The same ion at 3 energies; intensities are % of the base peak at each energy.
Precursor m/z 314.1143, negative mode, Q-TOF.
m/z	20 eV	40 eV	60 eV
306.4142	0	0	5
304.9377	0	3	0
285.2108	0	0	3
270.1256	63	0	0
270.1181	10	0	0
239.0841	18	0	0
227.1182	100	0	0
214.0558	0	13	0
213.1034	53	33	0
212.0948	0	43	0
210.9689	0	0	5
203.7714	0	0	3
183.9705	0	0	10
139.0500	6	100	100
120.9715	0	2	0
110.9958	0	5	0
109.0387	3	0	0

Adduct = [M-H]-
Fragments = 270.1256 C15H16N3O2-, 239.0841 C14H11N2O2-, 139.0500 C6H7N2O2-
Formula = C16H17N3O4
Smiles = Cc1cc(C)cc(C(NC(=O)c2ccc(=O)n(C)n2)C(=O)O)c1
